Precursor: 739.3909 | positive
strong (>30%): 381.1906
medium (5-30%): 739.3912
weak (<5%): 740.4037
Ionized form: [2M+Na]+. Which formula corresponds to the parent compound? C19H26N4O3. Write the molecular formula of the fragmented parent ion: C38H52N8NaO6+. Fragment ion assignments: 381.1906 C19H26N4NaO3+. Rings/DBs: 9. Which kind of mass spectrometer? Bruker timsTOF Pro 2. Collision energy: 20 eV. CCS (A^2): 273.7.
